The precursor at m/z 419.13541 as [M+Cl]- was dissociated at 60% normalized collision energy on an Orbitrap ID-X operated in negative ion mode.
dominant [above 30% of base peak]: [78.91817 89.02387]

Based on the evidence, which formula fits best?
C19H23F3N2O3
Translate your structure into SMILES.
O=C(NC1CCN(C(=O)c2ccccc2C(F)(F)F)CC1)C1CCOCC1
